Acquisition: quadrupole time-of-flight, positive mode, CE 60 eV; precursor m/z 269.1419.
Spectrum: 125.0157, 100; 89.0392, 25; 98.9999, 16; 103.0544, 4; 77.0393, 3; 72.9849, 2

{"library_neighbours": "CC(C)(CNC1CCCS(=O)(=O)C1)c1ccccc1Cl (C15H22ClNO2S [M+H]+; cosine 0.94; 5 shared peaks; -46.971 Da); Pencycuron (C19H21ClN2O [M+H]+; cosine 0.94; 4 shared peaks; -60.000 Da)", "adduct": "[M+H]+", "neutral_mass": "268.1342", "formula": "C14H21ClN2O", "rdbe": "5", "smiles": "CC(N)C(=O)N(C)C(c1ccccc1Cl)C(C)C", "name": "(2R)-2-amino-N-[1-(2-chlorophenyl)-2-methylpropyl]-N-methylpropanamide"}
